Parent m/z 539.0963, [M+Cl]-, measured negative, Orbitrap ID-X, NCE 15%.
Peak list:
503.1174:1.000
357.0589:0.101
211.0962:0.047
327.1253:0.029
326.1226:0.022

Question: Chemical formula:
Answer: C24H24O12
Question: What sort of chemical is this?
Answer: Flavonoids / Flavonoid glycosides
Question: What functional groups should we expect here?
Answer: ester; phenol; alcohol; methoxy; glycoside; benzene ring
Question: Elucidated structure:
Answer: COc1cc(O)c2c(=O)c(OC3OC(C)C(O)C(O)C3O)c(-c3ccc(O)cc3)oc2c1OC(C)=O
